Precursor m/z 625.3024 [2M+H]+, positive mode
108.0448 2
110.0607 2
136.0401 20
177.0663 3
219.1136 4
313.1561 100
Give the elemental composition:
C18H20N2O3
Which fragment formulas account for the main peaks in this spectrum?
313.1561 C18H21N2O3+; 219.1136 C12H15N2O2+; 177.0663 C9H9N2O2+; 136.0401 C7H6NO2+
What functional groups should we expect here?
amide; phenol; benzene ring; pyridine; piperidine
Which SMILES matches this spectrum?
c1(O)cc(C(=O)N2CCC(c3ccc(O)cc3)CC2)cc(C)n1
What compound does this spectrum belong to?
4-[4-(4-hydroxyphenyl)piperidine-1-carbonyl]-6-methylpyridin-2-ol
Instrument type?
Bruker timsTOF Pro 2
Collision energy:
60 eV
Collision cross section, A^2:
257.4
